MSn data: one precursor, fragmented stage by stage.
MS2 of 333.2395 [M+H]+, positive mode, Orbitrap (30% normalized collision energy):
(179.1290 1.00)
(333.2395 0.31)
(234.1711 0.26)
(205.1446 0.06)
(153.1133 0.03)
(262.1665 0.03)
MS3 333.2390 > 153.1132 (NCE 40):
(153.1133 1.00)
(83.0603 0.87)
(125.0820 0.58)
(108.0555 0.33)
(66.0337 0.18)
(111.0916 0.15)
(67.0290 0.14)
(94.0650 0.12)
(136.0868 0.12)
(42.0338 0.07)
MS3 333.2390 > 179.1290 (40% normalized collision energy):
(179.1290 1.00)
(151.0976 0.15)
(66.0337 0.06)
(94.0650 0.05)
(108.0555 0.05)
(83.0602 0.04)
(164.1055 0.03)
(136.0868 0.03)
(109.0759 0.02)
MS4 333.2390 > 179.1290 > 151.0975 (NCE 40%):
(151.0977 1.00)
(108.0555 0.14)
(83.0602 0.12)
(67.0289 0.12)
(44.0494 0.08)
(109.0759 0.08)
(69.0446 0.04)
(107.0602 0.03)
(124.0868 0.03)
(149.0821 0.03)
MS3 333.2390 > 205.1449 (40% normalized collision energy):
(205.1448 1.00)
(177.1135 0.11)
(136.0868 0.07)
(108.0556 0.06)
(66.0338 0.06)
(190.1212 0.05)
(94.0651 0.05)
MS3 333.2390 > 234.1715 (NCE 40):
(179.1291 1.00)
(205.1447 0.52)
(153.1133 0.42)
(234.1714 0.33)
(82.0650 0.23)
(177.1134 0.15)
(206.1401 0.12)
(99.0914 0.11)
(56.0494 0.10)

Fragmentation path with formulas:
C17H29N6O+ -(C10H16N2O)-> C7H13N4+
C17H29N6O+ -(C8H14N2O)-> C9H15N4+ -(C2H4)-> C7H11N4+
C17H29N6O+ -(C6H12N2O)-> C11H17N4+
C17H29N6O+ -(C5H9NO)-> C12H20N5+
Formula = C17H28N6O
Smiles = CCNc1cc(C)nc(N2CCN(CC(=O)N3CCCC3)CC2)n1
